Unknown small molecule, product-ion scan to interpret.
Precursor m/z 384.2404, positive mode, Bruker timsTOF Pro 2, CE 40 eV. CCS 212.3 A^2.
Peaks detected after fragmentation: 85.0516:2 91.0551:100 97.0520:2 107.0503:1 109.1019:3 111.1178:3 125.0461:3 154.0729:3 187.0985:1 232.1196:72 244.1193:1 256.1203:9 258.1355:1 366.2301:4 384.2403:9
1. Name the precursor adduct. [M+H]+
2. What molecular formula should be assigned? C21H29N5O2
3. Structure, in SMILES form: CC1(C)CCCCC1CC(=O)Nc1ncn(CC(=O)NCc2ccccc2)n1
